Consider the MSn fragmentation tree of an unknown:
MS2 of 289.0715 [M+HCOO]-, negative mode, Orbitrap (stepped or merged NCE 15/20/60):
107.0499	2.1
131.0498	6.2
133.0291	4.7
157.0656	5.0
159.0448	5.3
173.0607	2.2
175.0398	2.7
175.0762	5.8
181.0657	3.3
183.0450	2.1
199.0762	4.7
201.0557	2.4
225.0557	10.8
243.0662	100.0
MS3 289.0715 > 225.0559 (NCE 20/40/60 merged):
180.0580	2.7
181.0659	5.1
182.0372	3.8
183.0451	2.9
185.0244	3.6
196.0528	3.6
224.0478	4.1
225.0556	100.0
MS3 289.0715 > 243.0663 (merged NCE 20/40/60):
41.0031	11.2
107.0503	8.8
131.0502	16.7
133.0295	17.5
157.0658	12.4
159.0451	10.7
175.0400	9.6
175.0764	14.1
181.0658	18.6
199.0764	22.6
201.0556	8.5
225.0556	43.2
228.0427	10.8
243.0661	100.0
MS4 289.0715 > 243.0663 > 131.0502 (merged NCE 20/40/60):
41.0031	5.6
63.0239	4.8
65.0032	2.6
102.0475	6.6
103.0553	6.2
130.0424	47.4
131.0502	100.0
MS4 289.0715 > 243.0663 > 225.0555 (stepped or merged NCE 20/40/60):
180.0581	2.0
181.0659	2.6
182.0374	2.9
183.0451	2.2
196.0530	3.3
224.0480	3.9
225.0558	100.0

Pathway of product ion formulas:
C15H13O6- -(CH4O3)-> C14H9O3-
C15H13O6- -(CH2O2)-> C14H11O4- -(H2O)-> C14H9O3-
{"formula": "C14H12O4", "np_class": "Shikimates and Phenylpropanoids; Stilbenoids", "smiles": "Oc1cc(O)cc(C=Cc2c(O)cccc2O)c1", "name": "Gnetol", "main_family": "Gnetaceae"}
